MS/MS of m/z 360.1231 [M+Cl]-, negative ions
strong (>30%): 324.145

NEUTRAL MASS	325.1539
FORMULA	C17H19N5O2
FRAGMENTS	324.145 C17H18N5O2-
GROUPS	amide; benzene ring
SMILES	CC(C)n1nnc2ccc(NC(=O)CCn3cccc3)cc2c1=O
INSTRUMENT	Orbitrap ID-X
COLLISION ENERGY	20% (normalized)
